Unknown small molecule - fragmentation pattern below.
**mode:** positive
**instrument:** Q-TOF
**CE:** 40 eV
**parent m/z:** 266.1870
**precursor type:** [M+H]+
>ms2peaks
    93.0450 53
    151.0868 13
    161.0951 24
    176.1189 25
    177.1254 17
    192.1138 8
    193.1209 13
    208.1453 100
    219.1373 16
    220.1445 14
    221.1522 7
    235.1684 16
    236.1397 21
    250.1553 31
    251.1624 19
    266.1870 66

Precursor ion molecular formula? C14H24N3O2+. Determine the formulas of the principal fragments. 251.1624 C13H21N3O2+; 250.1553 C13H20N3O2+; 236.1397 C12H18N3O2+; 235.1684 C13H21N3O+; 220.1445 C12H18N3O+; 208.1453 C11H18N3O+; 176.1189 C10H14N3+; 93.0450 C5H5N2+. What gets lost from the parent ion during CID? CH3 (a methyl radical) to 251.1624. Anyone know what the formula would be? C14H23N3O2. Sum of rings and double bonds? 5. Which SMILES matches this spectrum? COCc1cc(N2CC(CO)C2)nc(C(C)(C)C)n1.
